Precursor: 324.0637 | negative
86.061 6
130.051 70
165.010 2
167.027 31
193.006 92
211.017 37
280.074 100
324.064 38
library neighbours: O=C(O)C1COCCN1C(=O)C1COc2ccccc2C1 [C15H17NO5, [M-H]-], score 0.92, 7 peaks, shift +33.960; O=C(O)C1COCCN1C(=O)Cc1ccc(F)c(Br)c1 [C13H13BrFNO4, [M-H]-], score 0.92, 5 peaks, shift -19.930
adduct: [M-H]-
neutral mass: 325.0717
formula: C15H16ClNO5
precursor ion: C15H15ClNO5-
fragments: 280.074 C14H15ClNO3-; 193.006 C10H6ClO2-; 130.051 C5H8NO3-
neutral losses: CO2 (carbon dioxide) to 280.074
smiles: O=C(O)C1COCCN1C(=O)C1COc2ccc(Cl)cc2C1
instrument: Bruker timsTOF Pro 2
collision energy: 20 eV
ccs: 176.9
